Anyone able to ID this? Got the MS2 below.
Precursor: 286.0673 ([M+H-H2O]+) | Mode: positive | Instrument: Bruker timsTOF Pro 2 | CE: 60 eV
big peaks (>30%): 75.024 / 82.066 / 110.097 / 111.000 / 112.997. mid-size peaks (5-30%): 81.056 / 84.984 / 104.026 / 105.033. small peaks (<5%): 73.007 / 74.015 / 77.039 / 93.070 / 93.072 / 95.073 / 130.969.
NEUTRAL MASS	303.0696
PRECURSOR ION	C13H17ClNO2S+
FORMULA	C13H18ClNO3S
RDBE	5
SMILES	CC(O)C1CCCCN1S(=O)(=O)c1cccc(Cl)c1
NAME	1-[1-(3-chlorobenzenesulfonyl)piperidin-2-yl]ethan-1-ol
